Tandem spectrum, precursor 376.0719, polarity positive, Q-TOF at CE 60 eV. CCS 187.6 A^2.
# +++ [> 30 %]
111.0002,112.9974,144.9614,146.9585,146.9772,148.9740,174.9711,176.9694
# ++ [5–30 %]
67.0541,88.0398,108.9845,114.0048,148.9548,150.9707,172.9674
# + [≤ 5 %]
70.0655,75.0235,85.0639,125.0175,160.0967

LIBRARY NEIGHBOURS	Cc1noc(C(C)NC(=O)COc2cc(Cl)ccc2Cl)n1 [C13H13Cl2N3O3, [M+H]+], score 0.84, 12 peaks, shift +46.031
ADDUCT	[M+H]+
FORMULA	C16H19Cl2NO5
RDBE	7
SMILES	O=C(O)CN(C(=O)CCOc1ccc(Cl)cc1Cl)C1CCOCC1
